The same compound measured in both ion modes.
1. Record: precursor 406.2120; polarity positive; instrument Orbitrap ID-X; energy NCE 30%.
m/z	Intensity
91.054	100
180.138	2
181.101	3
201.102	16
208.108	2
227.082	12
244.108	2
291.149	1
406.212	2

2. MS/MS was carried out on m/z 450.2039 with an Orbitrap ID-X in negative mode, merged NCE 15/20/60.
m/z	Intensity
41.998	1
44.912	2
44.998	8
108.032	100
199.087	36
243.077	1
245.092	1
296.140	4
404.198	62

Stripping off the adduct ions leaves 405.2047 from 406.2120 as [M+H]+, 405.2057 from 450.2039 as [M+HCOO]-.
FORMULA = C24H27N3O3
FRAGMENTS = from the [M+H]+ precursor, 227.082 C13H11N2O2+; 201.102 C12H13N2O+; 91.054 C7H7+
SMILES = CC(C)(COCc1ccccc1)NC(=O)Nc1ccc(=O)n(Cc2ccccc2)c1
